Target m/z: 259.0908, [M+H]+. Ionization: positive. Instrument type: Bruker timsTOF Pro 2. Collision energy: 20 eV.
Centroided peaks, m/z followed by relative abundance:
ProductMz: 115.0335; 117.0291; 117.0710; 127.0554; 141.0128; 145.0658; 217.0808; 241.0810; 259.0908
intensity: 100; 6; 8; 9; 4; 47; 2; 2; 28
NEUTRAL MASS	258.0827
FORMULA	C14H14N2OS
SMILES	Cc1csc(NC(=O)C2CC2c2ccccc2)n1
